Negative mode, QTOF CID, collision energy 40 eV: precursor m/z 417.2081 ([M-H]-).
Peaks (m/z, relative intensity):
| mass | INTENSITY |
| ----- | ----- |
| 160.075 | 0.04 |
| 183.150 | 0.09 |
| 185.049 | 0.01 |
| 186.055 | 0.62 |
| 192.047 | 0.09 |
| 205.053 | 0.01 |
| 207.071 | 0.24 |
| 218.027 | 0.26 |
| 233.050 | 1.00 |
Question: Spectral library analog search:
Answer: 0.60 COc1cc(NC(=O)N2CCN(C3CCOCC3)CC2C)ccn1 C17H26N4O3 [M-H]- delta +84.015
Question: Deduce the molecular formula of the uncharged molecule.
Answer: C20H30N6O2S
Question: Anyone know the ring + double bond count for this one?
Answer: 9
Question: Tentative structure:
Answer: C(C)C1CN(C(C)=O)C(CC)CN1C(=O)Cc1c(C)nc2nc(SC)nn2c1C
